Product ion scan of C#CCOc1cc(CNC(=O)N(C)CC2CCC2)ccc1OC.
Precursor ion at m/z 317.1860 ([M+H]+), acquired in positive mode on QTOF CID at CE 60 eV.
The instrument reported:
77.039 (30, C6H5+), 78.047 (81, C6H6+), 79.054 (29, C6H7+), 89.039 (13, C7H5+), 90.047 (20, C7H6+), 91.055 (68, C7H7+), 103.055 (83, C8H7+), 104.063 (100, C8H8+), 107.050 (69, C7H7O+), 115.055 (72, C9H7+), 117.070 (14, C9H9+), 131.050 (74, C9H7O+)
CCS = 179.6
